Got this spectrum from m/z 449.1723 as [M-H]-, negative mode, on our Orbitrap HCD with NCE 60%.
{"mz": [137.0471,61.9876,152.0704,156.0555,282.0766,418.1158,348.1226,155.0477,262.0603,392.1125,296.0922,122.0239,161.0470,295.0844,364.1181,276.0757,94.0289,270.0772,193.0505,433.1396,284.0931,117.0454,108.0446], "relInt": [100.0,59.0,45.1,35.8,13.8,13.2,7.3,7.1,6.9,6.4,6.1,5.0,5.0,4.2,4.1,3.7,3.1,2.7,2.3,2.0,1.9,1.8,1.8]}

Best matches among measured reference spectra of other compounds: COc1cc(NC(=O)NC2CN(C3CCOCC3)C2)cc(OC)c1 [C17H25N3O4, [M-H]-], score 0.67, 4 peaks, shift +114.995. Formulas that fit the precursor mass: C26H22N6O2 (-1.9 ppm), C20H35ClF4S2 (-2.0 ppm), C13H26F4N8O3S (+2.5 ppm), C19H32F5O2PS (+3.3 ppm), C17H29F2N6O2PS (+3.9 ppm); 119 CHNOPSFCl formulas within 5 ppm. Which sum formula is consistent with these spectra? C26H22N6O2. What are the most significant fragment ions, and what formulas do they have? 418.1158 C24H14N6O2-, 296.0922 C18H10N5-, 282.0766 C17H8N5-. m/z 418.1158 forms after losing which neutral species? C2H7. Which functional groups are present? methoxy; benzene ring; imidazole. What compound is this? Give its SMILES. COc1cc(OC)cc(-n2c(N)c(-c3nc4ccccc4n3C)c3nc4ccccc4nc32)c1.
